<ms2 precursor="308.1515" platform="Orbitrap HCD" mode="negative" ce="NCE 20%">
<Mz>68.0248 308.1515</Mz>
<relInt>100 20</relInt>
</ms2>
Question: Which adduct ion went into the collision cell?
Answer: [M-H]-
Question: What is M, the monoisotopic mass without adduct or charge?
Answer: 309.1590
Question: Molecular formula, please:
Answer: C17H19N5O
Question: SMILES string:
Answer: Cc1ccc(C)n1CC(=O)Nc1ccc(Cn2cncn2)cc1
